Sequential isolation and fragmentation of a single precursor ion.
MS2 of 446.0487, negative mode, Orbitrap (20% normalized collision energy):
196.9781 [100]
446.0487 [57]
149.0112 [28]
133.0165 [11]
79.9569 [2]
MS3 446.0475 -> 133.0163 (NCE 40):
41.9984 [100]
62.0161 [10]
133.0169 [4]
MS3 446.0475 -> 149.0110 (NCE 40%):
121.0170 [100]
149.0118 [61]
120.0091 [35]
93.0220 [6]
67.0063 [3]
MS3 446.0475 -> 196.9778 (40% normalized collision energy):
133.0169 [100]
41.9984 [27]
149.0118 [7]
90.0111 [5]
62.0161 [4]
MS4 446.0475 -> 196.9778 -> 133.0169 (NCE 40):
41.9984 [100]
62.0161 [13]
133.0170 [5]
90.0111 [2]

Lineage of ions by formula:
C19H16N3O6S2- -(C12H13N2O4S2)-> C7H3NO2-
C19H16N3O6S2- -(C12H13N2O2S)-> C7H3NO4S- -(O2S)-> C7H3NO2-
Which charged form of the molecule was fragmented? [M-H]-. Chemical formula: C19H17N3O6S2. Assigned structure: COc1ccc(CN(c2nccs2)S(=O)(=O)c2ccc3[nH]c(=O)oc3c2)c(OC)c1.
